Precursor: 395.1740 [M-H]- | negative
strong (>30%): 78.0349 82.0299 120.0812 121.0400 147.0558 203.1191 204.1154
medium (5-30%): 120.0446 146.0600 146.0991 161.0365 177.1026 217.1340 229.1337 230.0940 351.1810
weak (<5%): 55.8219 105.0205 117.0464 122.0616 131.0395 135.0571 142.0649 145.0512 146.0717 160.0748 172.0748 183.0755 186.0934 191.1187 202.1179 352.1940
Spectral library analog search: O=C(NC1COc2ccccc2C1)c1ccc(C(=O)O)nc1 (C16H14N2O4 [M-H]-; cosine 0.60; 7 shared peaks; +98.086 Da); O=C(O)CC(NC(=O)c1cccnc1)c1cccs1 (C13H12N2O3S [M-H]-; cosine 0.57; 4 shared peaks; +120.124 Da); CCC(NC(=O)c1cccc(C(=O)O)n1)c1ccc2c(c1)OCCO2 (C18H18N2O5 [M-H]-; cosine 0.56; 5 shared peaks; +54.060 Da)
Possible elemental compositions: C21H24N4O4 (+3.8 ppm), C11H22F2N10O4 (+4.8 ppm), C16H25ClN8O2 (+6.0 ppm); 97 CHNOPSFCl formulas within 10 ppm
Elemental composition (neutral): C21H24N4O4
Major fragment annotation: 229.1337 C14H17N2O-, 204.1154 C11H14N3O-, 203.1191 C12H15N2O-, 147.0558 C8H7N2O-, 121.0400 C6H5N2O-, 120.0812 C8H10N-, 82.0299 C4H4NO-, 78.0349 C5H4N-
Determine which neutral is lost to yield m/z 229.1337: C7H6N2O3
Record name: 5-(4-{[(2-ethylphenyl)carbamoyl]methyl}piperazine-1-carbonyl)pyridine-2-carboxylic acid
Structure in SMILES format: CCc1ccccc1NC(=O)CN1CCN(C(=O)c2ccc(C(=O)O)nc2)CC1
Which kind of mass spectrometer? Bruker timsTOF Pro 2
Energy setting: 40 eV
CCS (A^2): 210.5
